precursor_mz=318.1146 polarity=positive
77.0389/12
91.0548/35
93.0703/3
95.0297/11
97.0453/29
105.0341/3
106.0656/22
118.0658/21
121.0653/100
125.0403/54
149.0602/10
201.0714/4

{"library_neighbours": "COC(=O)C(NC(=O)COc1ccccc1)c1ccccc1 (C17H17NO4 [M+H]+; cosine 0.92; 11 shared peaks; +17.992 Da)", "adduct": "[M+H]+", "candidate_formulas": "C17H16FNO4 (+3.1 ppm), C13H15N7OS (+4.6 ppm), C9H20FN3O6S (+5.2 ppm), C8H20ClN5O6 (-9.1 ppm); 51 CHNOPSFCl formulas within 10 ppm", "formula": "C17H16FNO4", "fragments": "149.0602 C9H9O2+; 125.0403 C7H6FO+; 121.0653 C8H9O+; 106.0656 C7H8N+; 97.0453 C6H6F+; 95.0297 C6H4F+; 91.0548 C7H7+; 77.0389 C6H5+", "diagnostic_ions": "91.0548 = benzyl/tropylium, 77.0389 = phenyl", "name": "methyl 2-[2-(2-fluorophenoxy)acetamido]-2-phenylacetate", "smiles": "COC(=O)C(NC(=O)COc1ccccc1F)c1ccccc1", "instrument": "Bruker timsTOF Pro 2", "collision_energy": "40 eV", "ccs": "169.4"}
